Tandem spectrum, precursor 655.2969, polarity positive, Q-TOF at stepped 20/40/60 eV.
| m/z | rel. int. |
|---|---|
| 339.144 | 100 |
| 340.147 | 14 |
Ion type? [2M+Na]+. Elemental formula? C16H20N4O3.
